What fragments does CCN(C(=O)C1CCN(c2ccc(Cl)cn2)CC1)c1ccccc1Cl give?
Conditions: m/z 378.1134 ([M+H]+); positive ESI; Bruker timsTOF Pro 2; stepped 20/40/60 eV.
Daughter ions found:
111.995; I=78 (C5H3ClN+) | 126.011; I=65 (C6H5ClN+) | 129.022; I=36 (C5H6ClN2+) | 131.063; I=23 | 141.022; I=662 (C6H6ClN2+) | 154.007; I=59 (C7H5ClNO+) | 167.038; I=142 (C8H8ClN2+) | 179.039; I=28 | 193.054; I=132 | 195.069; I=310 (C10H12ClN2+) | 205.054; I=70 (C11H10ClN2+) | 223.064; I=1000 | 250.101; I=33 (C14H17ClNO+) | 378.115; I=553 (C19H22Cl2N3O+)
